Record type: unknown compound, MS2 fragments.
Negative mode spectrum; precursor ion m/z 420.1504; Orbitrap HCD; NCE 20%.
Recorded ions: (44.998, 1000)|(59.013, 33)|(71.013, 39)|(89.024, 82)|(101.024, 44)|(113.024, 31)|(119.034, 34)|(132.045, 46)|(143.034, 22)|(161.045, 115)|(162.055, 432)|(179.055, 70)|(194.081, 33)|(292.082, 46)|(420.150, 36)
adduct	[M+HCOO]-
formula	C16H25NO9
class	Organooxygen compounds
smiles	OCC1OC(OC2CC(OC)C(OC)C(O)C2=CC#N)C(O)C(O)C1O
name	Simmondsin
